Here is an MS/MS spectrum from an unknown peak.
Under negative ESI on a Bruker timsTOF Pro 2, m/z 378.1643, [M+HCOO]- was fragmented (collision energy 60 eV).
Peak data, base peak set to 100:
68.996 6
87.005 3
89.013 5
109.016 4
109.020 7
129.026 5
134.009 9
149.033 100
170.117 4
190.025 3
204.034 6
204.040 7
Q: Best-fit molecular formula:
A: C15H22F3N3O2
Q: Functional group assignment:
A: amide, pyrazole, trifluoromethyl
Q: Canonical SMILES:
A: N(Cc1cn(C)nc1C(F)(F)F)C(=O)C1CCCOC1C(C)C
